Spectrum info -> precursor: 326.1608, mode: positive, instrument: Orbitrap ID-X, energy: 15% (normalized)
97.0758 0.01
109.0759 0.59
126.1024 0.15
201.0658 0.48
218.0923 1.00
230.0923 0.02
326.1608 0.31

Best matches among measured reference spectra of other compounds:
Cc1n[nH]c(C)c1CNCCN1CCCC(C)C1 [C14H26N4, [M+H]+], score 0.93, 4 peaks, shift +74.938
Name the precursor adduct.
[M+H]+
Top-ranked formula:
C17H19N5O2
Give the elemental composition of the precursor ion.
C17H20N5O2+
Notes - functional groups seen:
amide; benzene ring; pyrazole; pyrimidine
Molecular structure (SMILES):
c1(CNC(=O)CCc2nc(=O)c3ccccc3[nH]2)c(C)n[nH]c1C
